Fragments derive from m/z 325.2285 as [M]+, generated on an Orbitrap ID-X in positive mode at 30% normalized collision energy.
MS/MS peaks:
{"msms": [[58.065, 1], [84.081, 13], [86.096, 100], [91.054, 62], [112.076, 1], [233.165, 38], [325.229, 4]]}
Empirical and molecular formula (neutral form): C21H29N2O+
Suggested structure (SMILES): CC[N+](CC)(CC(=O)Nc1c(C)cccc1C)Cc1ccccc1
Compound: Denatonium
